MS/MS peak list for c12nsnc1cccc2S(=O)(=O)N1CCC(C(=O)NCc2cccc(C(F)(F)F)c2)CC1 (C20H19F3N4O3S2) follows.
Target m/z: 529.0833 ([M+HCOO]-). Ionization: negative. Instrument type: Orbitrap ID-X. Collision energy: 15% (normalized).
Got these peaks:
Large (> 30 %): m/z 483.0782 [C20H18F3N4O3S2-] / 198.9631
Medium (5–30 %): m/z 44.9976
